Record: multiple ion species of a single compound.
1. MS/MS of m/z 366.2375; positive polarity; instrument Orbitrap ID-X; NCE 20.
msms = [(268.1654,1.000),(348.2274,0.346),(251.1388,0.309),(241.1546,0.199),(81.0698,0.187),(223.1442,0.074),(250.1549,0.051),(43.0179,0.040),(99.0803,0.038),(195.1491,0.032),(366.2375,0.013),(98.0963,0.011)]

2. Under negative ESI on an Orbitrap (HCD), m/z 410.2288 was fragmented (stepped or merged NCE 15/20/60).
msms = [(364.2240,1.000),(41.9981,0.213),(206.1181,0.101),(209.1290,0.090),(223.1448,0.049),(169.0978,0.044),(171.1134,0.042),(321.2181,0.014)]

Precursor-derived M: 365.2302 from 366.2375 as [M+H]+; 365.2306 from 410.2288 as [M+HCOO]-.
formula	C19H31N3O4
fragments	from the [M+HCOO]- precursor, 364.2240 C19H30N3O4-, 223.1448 C12H19N2O2-, 209.1290 C11H17N2O2-, 206.1181 C12H16NO2-, 41.9981 CNO-
smiles	CC1CC(C)(C)CC2(C1)NC(=O)N(CC(=O)NC(C)(CO)C1CC1)C2=O
